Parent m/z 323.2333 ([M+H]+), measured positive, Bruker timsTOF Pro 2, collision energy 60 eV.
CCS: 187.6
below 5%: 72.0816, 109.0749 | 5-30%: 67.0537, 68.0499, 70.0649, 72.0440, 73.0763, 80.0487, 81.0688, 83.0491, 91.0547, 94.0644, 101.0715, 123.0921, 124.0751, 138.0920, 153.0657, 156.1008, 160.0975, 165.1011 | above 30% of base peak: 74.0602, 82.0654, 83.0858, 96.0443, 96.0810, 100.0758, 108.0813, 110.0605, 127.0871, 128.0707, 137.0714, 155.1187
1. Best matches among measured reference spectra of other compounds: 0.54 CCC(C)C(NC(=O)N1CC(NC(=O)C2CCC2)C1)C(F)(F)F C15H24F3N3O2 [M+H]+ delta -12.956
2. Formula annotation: C18H30N2O3
3. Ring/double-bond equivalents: 5
4. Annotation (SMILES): C1C(NC(=O)C2CCC2)CN1C(=O)C(CC)OC1CCCCC1
